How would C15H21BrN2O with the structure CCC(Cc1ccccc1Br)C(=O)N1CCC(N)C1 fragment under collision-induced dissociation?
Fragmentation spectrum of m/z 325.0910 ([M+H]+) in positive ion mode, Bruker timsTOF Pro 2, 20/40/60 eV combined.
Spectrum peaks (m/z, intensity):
m/z (Th)   rel. int.  annotation
--------------------------------
70.066     2          C4H8N+
87.092     14         C4H11N2+
89.039     4          C7H5+
90.047     7          C7H6+
168.966    100        C7H6Br+
211.013    13         C10H12Br+
325.092    24         C15H22BrN2O+
